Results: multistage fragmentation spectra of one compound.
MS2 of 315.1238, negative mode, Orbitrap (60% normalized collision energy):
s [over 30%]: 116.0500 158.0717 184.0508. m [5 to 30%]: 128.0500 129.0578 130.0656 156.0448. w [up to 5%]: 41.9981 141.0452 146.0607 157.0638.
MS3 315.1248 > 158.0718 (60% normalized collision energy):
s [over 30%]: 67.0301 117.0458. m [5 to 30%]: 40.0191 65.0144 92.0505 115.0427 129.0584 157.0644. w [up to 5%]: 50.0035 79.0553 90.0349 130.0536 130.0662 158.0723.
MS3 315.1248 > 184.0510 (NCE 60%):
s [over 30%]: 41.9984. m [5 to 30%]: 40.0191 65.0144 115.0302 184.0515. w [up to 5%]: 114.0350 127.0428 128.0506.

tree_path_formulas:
C19H15N4O- -(C10H7NO)-> C9H8N3-
C19H15N4O- -(C9H9N)-> C10H6N3O-
ADDUCT: [M-H]-
FORMULA: C19H16N4O
SMILES: O=C(Cn1ccc2ccccc21)Nc1ccc(-c2ccn[nH]2)cc1
